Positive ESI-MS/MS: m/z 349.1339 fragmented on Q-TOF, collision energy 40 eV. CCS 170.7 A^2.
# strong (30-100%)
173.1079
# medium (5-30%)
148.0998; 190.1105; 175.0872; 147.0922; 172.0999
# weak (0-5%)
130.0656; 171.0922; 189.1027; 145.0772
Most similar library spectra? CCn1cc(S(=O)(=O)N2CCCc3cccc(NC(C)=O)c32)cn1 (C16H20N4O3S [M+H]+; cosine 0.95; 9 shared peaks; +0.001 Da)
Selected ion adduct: [M+H]+
Monoisotopic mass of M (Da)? 348.1256
Determine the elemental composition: C16H20N4O3S
Peak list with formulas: 190.1105 C11H14N2O+, 175.0872 C10H11N2O+, 173.1079 C11H13N2+, 148.0998 C9H12N2+, 147.0922 C9H11N2+
Q: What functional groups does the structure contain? amide; aniline nitrogen; sulfonamide; benzene ring; imidazole
Tentative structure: C(C)(=O)Nc1cccc2c1N(S(=O)(=O)c1cn(C)c(C)n1)CCC2
